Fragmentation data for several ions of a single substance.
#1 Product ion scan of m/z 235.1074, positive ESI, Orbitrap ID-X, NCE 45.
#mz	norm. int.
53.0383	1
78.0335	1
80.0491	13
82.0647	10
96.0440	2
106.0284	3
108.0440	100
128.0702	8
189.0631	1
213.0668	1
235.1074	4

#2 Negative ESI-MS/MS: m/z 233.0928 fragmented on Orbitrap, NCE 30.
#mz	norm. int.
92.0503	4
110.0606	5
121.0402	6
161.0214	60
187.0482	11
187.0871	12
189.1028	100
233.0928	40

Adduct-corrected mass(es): 234.1001 from 235.1074 as [M+H]+; 234.1001 from 233.0928 as [M-H]-.
Identify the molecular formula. C12H14N2O3. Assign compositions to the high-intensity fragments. from the [M+H]+ precursor, 128.0702 C6H10NO2+, 108.0440 C6H6NO+, 106.0284 C6H4NO+, 82.0647 C5H8N+, 80.0491 C5H6N+. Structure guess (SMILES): c1ncccc1C(=O)N1CCC(C(=O)O)CC1.
